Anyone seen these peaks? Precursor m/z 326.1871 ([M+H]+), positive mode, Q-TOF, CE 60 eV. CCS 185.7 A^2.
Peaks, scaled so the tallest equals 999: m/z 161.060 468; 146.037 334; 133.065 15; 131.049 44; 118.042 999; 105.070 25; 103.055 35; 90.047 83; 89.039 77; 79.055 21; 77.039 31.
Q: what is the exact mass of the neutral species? 325.1790. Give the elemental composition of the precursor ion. C19H24N3O2+. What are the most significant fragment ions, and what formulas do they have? 161.060 C10H9O2+; 131.049 C9H7O+; 103.055 C8H7+; 90.047 C7H6+; 89.039 C7H5+; 77.039 C6H5+. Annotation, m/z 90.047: C7H6+. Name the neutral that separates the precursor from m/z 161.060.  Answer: C9H15N3. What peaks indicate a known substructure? 77.039 = phenyl. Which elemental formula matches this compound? C19H23N3O2. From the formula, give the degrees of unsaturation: 10. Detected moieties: methoxy, tertiary amine, benzene ring, pyrrolidine, furan, pyrazole. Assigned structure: COc1ccc2oc(CN3CCC(Cc4cnn(C)c4)C3)cc2c1.
